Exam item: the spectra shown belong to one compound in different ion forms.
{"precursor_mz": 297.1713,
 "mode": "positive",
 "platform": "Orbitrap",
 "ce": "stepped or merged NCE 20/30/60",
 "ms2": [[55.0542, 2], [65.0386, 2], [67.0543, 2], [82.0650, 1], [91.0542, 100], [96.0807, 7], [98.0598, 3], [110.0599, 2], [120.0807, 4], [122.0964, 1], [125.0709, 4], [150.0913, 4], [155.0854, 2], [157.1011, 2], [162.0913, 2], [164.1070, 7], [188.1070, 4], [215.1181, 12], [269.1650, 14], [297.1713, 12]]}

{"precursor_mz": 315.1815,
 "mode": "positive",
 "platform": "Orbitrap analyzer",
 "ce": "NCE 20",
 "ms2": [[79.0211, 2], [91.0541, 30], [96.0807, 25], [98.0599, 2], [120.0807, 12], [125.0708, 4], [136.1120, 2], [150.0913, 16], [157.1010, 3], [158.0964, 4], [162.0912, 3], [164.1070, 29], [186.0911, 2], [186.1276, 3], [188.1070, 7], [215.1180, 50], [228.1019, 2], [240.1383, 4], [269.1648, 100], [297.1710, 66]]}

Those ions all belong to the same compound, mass 314.1746 from 297.1713 as [M+H-H2O]+; 314.1742 from 315.1815 as [M+H]+.
Formula:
C17H22N4O2
Which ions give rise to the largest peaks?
from the [M+H]+ precursor, 297.1710 C17H21N4O+; 164.1070 C10H14NO+; 150.0913 C9H12NO+; 96.0807 C6H10N+; 91.0541 C7H7+
Q: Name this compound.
1-benzyl-4-{[4-(2-hydroxypropan-2-yl)-1H-1,2,3-triazol-1-yl]methyl}pyrrolidin-2-one
Enter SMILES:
CC(C)(O)c1cn(CC2CC(=O)N(Cc3ccccc3)C2)nn1
